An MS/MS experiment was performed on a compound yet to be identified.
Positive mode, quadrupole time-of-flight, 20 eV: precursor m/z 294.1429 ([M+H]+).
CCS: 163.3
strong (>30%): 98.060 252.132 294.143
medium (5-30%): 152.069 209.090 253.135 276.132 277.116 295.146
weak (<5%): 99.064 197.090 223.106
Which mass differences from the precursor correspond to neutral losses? H3N (ammonia) to 277.116; H2O (water) to 276.132. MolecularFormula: C12H18F3N3O2. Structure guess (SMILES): O=C1CCN(C2CCCN(CC(F)(F)F)C2=O)CCN1.
